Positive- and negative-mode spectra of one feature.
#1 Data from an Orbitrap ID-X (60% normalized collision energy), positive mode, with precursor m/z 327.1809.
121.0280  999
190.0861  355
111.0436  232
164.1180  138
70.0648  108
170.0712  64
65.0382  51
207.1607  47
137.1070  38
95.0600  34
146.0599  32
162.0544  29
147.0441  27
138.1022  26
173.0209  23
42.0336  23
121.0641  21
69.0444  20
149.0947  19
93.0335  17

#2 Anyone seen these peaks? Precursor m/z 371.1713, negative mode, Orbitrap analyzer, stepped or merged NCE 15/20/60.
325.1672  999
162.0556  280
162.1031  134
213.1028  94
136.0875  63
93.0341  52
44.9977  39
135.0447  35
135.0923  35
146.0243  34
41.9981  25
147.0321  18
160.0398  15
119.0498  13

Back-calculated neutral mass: 326.1736 from 327.1809 as [M+H]+; 326.1731 from 371.1713 as [M+HCOO]-.
FORMULA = C18H22N4O2
FRAGMENTS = from the [M+H]+ precursor, 190.0861 C11H12NO2+, 170.0712 C10H8N3+, 164.1180 C9H14N3+, 121.0280 C7H5O2+, 70.0648 C4H8N+
SMILES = CC(C)c1nccc(N2CCN(C(=O)c3cccc(O)c3)CC2)n1
